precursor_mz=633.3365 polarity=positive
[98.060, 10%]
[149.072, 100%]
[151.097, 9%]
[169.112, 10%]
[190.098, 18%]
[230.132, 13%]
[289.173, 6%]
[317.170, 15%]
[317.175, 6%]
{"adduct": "[2M+H]+", "formula": "C15H20N6O2", "fragments": "190.098 C10H12N3O+, 151.097 C7H11N4+, 149.072 C8H9N2O+, 98.060 C5H8NO+", "groups": "amide, alcohol, pyrrolidine, pyrazole", "smiles": "O=C(c1[nH]nc2c1CCCC2)N1CCC(O)(Cn2ccnn2)C1", "instrument": "Bruker timsTOF Pro 2", "collision_energy": "60 eV", "ccs": "240.4"}
